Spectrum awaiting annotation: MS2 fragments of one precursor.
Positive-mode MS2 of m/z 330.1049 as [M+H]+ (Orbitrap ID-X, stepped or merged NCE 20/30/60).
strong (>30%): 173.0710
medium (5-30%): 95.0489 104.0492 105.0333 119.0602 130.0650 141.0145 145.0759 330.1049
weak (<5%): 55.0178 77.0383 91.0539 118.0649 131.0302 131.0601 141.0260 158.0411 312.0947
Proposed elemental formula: C17H13F2N3O2. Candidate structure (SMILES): O=C(NCCc1nnc(-c2ccccc2)o1)c1ccc(F)c(F)c1.
